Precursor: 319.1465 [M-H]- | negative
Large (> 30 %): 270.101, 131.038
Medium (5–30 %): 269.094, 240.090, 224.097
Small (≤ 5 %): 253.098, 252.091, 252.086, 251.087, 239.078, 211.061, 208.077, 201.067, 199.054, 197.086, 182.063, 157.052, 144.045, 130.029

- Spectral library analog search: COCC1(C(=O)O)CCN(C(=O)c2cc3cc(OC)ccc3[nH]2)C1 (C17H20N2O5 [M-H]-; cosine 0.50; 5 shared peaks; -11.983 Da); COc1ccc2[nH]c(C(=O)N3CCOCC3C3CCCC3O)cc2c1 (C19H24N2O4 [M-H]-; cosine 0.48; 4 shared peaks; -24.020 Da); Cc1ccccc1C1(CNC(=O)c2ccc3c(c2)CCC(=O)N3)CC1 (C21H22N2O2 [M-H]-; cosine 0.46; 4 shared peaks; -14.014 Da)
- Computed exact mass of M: 320.1536
- Formula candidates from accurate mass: C8H23F2N6O3P (+0.1 ppm), C17H21FN2O3 (+0.5 ppm), C10H21FN8OS (-1.7 ppm), C15H26FO4P (-4.7 ppm); 33 CHNOPSFCl formulas within 10 ppm
- Formula: C17H21FN2O3
- Precursor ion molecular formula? C17H20FN2O3-
- Peak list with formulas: 270.101 C15H14N2O3-, 224.097 C11H13FN2O2-, 131.038 C8H5NO-
- What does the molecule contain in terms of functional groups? amide; alcohol; benzene ring; indole; piperidine
- Output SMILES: CCOc1ccc2cc(C(=O)N3CCCC(F)(CO)C3)[nH]c2c1
- MS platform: Bruker timsTOF Pro 2
- Which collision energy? 40 eV
- CCS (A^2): 178.3
